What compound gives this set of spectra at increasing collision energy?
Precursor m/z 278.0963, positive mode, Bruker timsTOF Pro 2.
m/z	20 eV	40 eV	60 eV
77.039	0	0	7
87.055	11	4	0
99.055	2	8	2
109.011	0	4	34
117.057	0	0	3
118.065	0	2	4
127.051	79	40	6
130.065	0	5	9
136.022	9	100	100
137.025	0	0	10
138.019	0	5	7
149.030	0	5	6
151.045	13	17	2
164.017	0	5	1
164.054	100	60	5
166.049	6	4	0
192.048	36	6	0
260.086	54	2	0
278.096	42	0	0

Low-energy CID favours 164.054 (C9H10NS+), whereas high-energy CID favours 136.022 (C7H6NS+).
{"adduct": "[M+H]+", "fragments": "260.086 C13H14N3OS+; 192.048 C10H10NOS+; 164.054 C9H10NS+; 151.045 C8H9NS+; 136.022 C7H6NS+; 127.051 C5H7N2O2+; 109.011 C6H5S+; 87.055 C3H7N2O+", "formula": "C13H15N3O2S", "smiles": "O=C(CN1CCSc2ccccc21)N1CCNC1=O"}
